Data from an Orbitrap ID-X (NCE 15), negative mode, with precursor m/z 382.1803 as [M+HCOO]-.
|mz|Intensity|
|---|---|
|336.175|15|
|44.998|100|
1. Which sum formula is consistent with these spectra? C17H27N3O2S
2. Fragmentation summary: 336.175 C17H26N3O2S-
3. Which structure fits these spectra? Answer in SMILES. C(C(C)C)C(NC(=O)N1CCCN(C(C)=O)CC1)c1cccs1
